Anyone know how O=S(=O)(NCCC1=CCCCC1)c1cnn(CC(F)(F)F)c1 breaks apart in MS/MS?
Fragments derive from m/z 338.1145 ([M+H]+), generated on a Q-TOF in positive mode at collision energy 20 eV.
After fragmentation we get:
MZ: 338.115 242.021 212.994 109.101
Abund: 16 100 47 17
ann: [C13H19F3N3O2S+] [C6H7F3N3O2S+] [C5H4F3N2O2S+] [C8H13+]
